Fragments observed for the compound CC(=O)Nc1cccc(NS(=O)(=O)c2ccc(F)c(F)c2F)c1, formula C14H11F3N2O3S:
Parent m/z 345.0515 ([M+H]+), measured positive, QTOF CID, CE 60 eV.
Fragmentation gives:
80.0498 100
81.0572 42
107.0607 14
108.0686 50
122.0405 17
122.0607 7
164.0878 36
192.0824 41
